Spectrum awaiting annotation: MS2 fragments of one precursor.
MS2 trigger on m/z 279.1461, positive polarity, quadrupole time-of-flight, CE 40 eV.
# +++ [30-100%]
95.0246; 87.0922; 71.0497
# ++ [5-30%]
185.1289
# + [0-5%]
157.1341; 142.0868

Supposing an [M+H]+ ion, M works out to 279.1461 - 1.0073 = 278.1388 Da.
Neutral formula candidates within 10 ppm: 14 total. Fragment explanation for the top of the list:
C10H19FN4O4 -0.8 ppm, 100%
C13H18N4O3 +3.4 ppm, 100%
C11H15FN8 -5.6 ppm, 91%
C8H16F2N8O -9.7 ppm, 100%
Equal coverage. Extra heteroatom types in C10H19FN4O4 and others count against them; C13H18N4O3 stands (+3.4 ppm, RDBE 7).
Breaking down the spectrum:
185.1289 C9H17N2O2+, loss of C4H2N2O
95.0246 C4H3N2O+, loss of C9H16N2O2
87.0922 C4H11N2+, loss of C9H8N2O3
71.0497 C4H7O+, loss of C9H12N4O2
Fragment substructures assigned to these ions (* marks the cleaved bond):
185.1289 *N1CCN(C(=O)C2CCCO2)CC1
95.0246 *C(=O)c1cn[nH]c1
87.0922 *N1CCN(*)CC1
71.0497 *C1CCCO1
Assigned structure O=C(c1cn[nH]c1)N1CCN(C(=O)C2CCCO2)CC1; molecular formula C13H18N4O3.
